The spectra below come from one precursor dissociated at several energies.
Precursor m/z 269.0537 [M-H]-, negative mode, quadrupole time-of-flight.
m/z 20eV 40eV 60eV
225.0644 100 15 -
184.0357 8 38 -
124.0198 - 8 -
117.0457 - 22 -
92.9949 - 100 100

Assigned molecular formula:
C12H9F3N2O2
Tentative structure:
C(F)(F)(F)c1c(C(=O)O)c(C)nn1-c1ccccc1
